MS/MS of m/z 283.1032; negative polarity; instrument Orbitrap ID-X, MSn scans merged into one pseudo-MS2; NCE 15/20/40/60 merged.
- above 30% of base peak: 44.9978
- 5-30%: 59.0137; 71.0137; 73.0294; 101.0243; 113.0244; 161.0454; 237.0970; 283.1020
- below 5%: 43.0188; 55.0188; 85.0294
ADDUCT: [M+HCOO]-
NEUTRAL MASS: 238.1053
FORMULA: C9H18O7
FRAGMENTS: 237.0970 C9H17O7-, 161.0454 C6H9O5-, 113.0244 C5H5O3-, 101.0243 C4H5O3-, 73.0294 C3H5O2-, 71.0137 C3H3O2-, 59.0137 C2H3O2-, 44.9978 CHO2-
SMILES: CC(O)COC1OC(CO)C(O)C(O)C1O
